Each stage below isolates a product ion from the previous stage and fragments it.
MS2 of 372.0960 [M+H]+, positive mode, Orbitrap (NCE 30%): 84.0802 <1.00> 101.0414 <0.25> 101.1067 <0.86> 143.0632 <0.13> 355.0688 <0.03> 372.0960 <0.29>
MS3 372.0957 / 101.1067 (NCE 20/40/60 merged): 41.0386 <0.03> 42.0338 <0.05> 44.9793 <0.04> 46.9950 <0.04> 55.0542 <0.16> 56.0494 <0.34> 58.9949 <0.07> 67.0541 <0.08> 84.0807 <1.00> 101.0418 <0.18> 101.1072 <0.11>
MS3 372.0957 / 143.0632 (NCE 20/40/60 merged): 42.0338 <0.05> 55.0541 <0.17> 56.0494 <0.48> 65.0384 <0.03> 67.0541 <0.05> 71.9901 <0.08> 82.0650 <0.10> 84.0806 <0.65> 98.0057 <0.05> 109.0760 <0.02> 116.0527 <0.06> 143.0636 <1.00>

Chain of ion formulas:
C14H16F6N3S+, minus C9H3F6NS gives C5H13N2+
C14H16F6N3S+, minus C8H5F6N gives C6H11N2S+
Q: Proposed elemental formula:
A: C14H15F6N3S
Q: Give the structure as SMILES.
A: FC(F)(F)c1cc(NC(=S)NCC2CCCN2)cc(C(F)(F)F)c1
